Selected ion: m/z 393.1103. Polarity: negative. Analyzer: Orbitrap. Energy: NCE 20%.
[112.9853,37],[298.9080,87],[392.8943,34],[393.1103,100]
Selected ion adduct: [M+Cl]-
Formulas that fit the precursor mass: C12H26N2O8S (-0.2 ppm), C20H22O6 (-2.1 ppm), C9H24ClN8O3P (+3.2 ppm); 41 CHNOPSFCl formulas within 5 ppm
Top-ranked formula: C20H22O6
